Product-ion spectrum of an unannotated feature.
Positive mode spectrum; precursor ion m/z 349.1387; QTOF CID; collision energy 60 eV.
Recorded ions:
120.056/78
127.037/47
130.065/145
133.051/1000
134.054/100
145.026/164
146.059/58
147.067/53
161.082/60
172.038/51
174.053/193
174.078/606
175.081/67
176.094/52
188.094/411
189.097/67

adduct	[M+H]+
formula	C16H15F3N6
smiles	Cn1ncc2c(NC3CN(c4ccc(C(F)(F)F)cc4)C3)ncnc21
